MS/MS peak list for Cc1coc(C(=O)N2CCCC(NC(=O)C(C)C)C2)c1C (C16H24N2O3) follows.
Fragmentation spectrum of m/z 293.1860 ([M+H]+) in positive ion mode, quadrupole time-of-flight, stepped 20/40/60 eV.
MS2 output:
84.0817 (9, C5H10N+), 123.0447 (100, C7H7O2+), 127.0874 (8, C6H11N2O+), 154.1235 (3, C9H16NO+), 197.1294 (35, C10H17N2O2+), 206.1186 (35, C12H16NO2+), 223.1448 (25, C12H19N2O2+), 224.1382 (6), 293.1864 (48, C16H25N2O3+)
